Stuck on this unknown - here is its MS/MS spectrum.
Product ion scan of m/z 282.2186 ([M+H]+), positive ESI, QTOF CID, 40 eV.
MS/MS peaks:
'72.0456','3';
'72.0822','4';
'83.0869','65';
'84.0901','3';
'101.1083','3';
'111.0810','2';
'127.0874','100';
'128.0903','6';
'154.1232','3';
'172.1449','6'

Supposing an [M+H]+ ion, M works out to 282.2186 - 1.0073 = 281.2113 Da.
Of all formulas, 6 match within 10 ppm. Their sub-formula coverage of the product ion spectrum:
C8H27N9S +1.1 ppm, 41%
C15H27N3O2 +3.5 ppm, 96%
C8H24FN9O +9.0 ppm, 43%
C10H25F2N7 -9.3 ppm, 43%
C15H27N3O2 explains m/z 127.0874 as C6H11N2O+, a fragment for which C10H25F2N7 has no subformula.
Formula C15H27N3O2 matches the most product ion signal (+3.5 ppm, 4 rings plus double bonds).
Fragment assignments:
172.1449 C8H18N3O+, loss of C7H10O
127.0874 C6H11N2O+, loss of C9H17NO
101.1083 C5H13N2+, loss of C10H15NO2
83.0869 C6H11+, loss of C9H17N3O2
72.0822 C4H10N+, loss of C11H18N2O2
Fragment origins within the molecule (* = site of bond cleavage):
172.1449 *N1CN(CCN(C)C)C(=O)C1C
101.1083 *CN(*)CCN(C)C
83.0869 *C1CCC(C)C1
72.0822 *CCN(C)C
The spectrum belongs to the C15H27N3O2 compound CC1CCC(C(=O)N2CN(CCN(C)C)C(=O)C2C)C1.
